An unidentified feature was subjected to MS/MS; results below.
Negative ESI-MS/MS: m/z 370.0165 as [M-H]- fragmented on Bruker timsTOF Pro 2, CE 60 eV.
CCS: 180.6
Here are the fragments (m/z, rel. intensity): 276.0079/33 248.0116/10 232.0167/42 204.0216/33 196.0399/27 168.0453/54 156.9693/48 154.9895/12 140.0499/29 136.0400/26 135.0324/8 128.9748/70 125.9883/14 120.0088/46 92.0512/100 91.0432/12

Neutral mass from [M-H]-: 370.0165 + 1.0073 = 371.0238 Da.
Taking C15H14ClNO6S from the 163 candidates at 10 ppm (+2.0 ppm error, RDBE 9).
MS2 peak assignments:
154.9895 C7H4ClO2-, loss of C8H9NO4S
136.0400 C7H6NO2-, loss of C8H7ClO4S
135.0324 C7H5NO2-, loss of C8H8ClO4S
92.0512 C6H6N-, loss of C9H7ClO6S
91.0432 C6H5N-, loss of C9H8ClO6S
This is 4-(4-chloro-2,5-dimethoxybenzenesulfonamido)benzoic acid (C15H14ClNO6S): COc1cc(S(=O)(=O)Nc2ccc(C(=O)O)cc2)c(OC)cc1Cl
